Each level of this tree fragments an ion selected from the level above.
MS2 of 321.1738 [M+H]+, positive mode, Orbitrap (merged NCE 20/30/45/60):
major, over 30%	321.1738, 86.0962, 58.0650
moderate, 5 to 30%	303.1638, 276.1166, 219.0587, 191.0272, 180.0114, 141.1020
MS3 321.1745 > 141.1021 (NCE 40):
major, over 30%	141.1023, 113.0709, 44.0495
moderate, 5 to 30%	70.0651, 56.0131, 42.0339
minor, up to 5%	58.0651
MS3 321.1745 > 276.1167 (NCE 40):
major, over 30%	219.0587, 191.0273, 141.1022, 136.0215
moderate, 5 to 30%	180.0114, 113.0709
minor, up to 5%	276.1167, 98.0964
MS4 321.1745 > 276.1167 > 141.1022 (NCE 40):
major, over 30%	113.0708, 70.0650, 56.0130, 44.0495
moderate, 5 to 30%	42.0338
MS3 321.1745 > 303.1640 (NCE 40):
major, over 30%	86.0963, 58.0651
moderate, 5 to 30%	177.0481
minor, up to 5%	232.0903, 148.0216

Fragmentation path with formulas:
C16H25N4OS+ -(C9H12N2S)-> C7H13N2O+
C16H25N4OS+ -(C2H7N)-> C14H18N3OS+ -(C7H5NS)-> C7H13N2O+
C16H25N4OS+ -(H2O)-> C16H23N4S+
Which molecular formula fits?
C16H24N4OS
Connectivity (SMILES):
c1ccc2nc(C(=O)NCCCNCCCN(C)C)sc2c1
